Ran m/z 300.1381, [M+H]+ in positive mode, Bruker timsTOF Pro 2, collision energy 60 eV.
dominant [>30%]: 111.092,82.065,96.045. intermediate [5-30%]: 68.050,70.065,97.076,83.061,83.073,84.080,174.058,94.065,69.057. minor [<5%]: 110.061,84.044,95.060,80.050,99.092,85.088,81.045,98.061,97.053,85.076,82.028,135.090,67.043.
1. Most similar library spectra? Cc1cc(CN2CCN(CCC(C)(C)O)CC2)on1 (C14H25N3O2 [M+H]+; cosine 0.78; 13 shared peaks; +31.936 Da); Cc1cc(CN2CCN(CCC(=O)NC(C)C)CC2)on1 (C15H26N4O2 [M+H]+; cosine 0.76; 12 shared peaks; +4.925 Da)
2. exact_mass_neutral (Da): 299.1304
3. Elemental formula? C13H21N3O3S
4. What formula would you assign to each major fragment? 111.092 C6H11N2+; 97.076 C5H9N2+; 96.045 C5H6NO+; 83.073 C5H9N+; 83.061 C4H7N2+; 82.065 C5H8N+; 70.065 C4H8N+; 68.050 C4H6N+
5. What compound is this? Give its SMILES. Cc1cc(CN2CCCN(S(=O)(=O)C3CC3)CC2)on1
